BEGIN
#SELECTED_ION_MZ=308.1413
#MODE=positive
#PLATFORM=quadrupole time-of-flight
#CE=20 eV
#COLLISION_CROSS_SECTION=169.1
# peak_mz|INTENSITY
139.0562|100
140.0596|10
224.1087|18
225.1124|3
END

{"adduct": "[M+H]+", "neutral_mass": "307.1332", "candidate_formulas": "C7H20ClF2N7O2 (+1.7 ppm), C15H18FN3O3 (+2.6 ppm), C14H23ClFNO3 (-3.3 ppm), C13H15F2N7 (-5.5 ppm), C23H17N (-6.8 ppm); 32 CHNOPSFCl formulas within 10 ppm", "formula": "C15H18FN3O3", "groups": "alcohol, methoxy, tertiary amine, benzene ring, pyrrolidine, aryl fluoride", "smiles": "COc1ccc(CN2CC(O)CC2c2nc(C)no2)cc1F", "name": "(3S,5R)-1-[(3-fluoro-4-methoxyphenyl)methyl]-5-(3-methyl-1,2,4-oxadiazol-5-yl)pyrrolidin-3-ol"}
